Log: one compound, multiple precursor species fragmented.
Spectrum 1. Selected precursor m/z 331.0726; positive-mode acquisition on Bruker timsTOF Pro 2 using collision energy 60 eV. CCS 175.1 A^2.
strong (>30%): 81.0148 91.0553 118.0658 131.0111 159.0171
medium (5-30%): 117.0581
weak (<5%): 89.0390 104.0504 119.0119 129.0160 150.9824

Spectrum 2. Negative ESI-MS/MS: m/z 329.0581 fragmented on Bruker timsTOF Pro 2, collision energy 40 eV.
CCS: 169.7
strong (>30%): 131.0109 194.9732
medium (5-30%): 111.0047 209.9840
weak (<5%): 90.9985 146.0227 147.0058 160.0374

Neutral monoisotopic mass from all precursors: 330.0653 from 331.0726 as [M+H]+, 330.0654 from 329.0581 as [M-H]-.
Determine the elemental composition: C14H13F3N2O2S. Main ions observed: from the [M-H]- precursor, 209.9840 C6H3F3NO2S-, 194.9732 C6H2F3O2S-, 131.0109 C6H2F3-, 111.0047 C6HF2-. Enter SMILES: NC(CNS(=O)(=O)c1cc(F)c(F)c(F)c1)c1ccccc1.
